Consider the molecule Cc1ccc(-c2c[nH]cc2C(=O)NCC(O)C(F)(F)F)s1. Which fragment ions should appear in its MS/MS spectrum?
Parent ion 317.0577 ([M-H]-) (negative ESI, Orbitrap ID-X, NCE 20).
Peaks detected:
* 41.9982:4 CNO-
* 112.9852:29
* 154.0116:31
* 162.0378:55 C9H8NS-
* 247.0542:63 C12H11N2O2S-
* 317.0573:100 C13H12F3N2O2S-
